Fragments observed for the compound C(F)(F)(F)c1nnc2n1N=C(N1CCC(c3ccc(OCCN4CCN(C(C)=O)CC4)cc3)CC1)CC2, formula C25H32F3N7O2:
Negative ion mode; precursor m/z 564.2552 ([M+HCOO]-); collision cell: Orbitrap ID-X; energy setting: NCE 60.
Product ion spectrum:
44.9978 100
149.0206 12
159.0174 9
160.0127 7
187.0234 57
189.0392 13
230.0663 4
